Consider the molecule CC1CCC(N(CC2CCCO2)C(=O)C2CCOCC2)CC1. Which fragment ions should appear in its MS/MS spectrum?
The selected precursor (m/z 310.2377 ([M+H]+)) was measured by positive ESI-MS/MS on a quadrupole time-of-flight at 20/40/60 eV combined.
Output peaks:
strong (>30%): 310.239 198.186
medium (5-30%): 85.065 102.091 214.144 67.054
weak (<5%): 97.101 84.081 113.060
CCS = 177.4
